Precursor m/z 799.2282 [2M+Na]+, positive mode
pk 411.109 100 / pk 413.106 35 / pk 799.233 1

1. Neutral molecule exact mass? 388.1190
2. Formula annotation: C20H21ClN2O4
3. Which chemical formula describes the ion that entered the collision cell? C40H42Cl2N4NaO8+
4. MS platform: Bruker timsTOF Pro 2
5. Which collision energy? 20 eV
6. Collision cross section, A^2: 270.0
